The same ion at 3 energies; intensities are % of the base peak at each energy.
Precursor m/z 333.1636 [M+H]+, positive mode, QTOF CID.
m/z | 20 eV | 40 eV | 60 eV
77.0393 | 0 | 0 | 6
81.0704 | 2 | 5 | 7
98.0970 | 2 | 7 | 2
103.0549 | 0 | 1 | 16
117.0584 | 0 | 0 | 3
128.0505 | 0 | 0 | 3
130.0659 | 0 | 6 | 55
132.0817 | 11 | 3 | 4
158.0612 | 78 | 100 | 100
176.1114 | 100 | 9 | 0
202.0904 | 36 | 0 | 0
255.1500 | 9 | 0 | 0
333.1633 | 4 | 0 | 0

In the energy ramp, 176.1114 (C8H18NOS+) starts as the base peak and 158.0612 (C10H8NO+) ends as it.
- Can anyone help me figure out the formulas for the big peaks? 202.0904 C9H16NO2S+, 176.1114 C8H18NOS+, 158.0612 C10H8NO+, 132.0817 C9H10N+, 130.0659 C9H8N+
- From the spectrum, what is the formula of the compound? C18H24N2O2S
- Which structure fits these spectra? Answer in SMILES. CCS(=O)C1CCCC(NC(=O)c2c(C)[nH]c3ccccc23)C1
